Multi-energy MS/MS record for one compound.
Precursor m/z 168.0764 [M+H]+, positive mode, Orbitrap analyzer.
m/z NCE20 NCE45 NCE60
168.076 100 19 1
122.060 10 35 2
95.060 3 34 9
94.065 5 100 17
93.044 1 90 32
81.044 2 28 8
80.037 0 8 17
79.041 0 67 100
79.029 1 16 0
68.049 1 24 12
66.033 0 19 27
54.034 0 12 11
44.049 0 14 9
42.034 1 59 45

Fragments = 93.044 C5H5N2+, 81.044 C4H5N2+, 80.037 C4H4N2+, 79.029 C4H3N2+, 44.049 C2H6N+, 42.034 C2H4N+
Formula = C7H9N3O2
Smiles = c1(C(=O)O)ccc(N(C)C)nn1
